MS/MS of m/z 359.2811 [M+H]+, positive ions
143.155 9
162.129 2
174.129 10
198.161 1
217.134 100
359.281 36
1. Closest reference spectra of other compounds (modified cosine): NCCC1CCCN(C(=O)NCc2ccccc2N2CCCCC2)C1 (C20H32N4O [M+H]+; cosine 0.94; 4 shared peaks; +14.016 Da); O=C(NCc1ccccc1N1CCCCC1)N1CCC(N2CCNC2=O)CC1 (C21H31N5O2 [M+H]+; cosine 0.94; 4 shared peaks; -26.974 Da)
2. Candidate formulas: C21H34N4O (+1.6 ppm), C11H32F2N10O (+2.7 ppm), C20H39ClN2O (-3.5 ppm), C16H34F4N4 (+5.2 ppm), C14H31FN10 (+5.9 ppm); 11 CHNOPSFCl formulas within 10 ppm
3. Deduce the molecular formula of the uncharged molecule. C21H34N4O
4. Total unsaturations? 7
5. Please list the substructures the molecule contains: tertiary amine; aniline nitrogen; urea; benzene ring; piperidine; pyrrolidine
6. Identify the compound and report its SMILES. CCN(C)CC1CCN(C(=O)NCc2ccccc2N2CCCCC2)C1
7. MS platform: Bruker timsTOF Pro 2
8. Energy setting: 20 eV
9. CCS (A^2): 193.4
